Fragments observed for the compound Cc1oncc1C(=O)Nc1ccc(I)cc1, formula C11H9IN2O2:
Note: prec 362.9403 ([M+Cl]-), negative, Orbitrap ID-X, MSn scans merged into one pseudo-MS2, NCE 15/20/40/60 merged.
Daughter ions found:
#1 40.0190 7 "C2H2N-"
#2 41.0030 3
#3 65.9982 4 "C3NO-"
#4 82.0296 100 "C4H4NO-"
#5 126.9049 34 "I-"
#6 217.9468 4 "C6H5IN-"
#7 241.9470 2
#8 326.9635 66 "C11H8IN2O2-"
